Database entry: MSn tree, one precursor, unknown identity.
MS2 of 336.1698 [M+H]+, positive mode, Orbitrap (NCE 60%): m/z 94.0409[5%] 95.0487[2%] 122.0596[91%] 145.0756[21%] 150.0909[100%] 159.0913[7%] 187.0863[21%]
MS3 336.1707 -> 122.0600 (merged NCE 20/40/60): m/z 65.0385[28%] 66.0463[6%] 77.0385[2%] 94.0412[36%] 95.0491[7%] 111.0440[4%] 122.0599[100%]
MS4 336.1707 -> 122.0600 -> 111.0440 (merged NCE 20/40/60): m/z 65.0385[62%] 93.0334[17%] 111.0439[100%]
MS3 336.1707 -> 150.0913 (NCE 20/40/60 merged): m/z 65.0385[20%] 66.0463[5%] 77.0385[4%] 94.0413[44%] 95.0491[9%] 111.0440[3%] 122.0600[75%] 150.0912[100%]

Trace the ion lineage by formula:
C20H22N3O2+ -(C13H14N2O)-> C7H8NO+
C20H22N3O2+ -(C11H10N2O)-> C9H12NO+
FORMULA	C20H21N3O2
SMILES	CCOc1ccc(N2CC(c3nc4ccc(C)cc4[nH]3)CC2=O)cc1
